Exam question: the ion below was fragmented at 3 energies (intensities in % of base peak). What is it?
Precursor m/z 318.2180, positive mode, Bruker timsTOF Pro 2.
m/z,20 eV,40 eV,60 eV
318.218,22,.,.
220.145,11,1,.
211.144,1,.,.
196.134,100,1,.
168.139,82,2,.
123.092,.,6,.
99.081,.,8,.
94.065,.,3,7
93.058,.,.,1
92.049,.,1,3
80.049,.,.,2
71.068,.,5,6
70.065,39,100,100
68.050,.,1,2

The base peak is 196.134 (C11H18NO2+) when the collision energy is low and 70.065 (C4H8N+) when it is high.
{"adduct": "[M+H]+", "fragments": "220.145 C12H18N3O+, 196.134 C11H18NO2+, 168.139 C10H18NO+, 70.065 C4H8N+", "formula": "C18H27N3O2", "name": "1-(3,3-dimethylbutanoyl)-N-methyl-N-[(pyridin-3-yl)methyl]pyrrolidine-2-carboxamide", "smiles": "c1(CN(C)C(=O)C2CCCN2C(=O)CC(C)(C)C)cccnc1"}
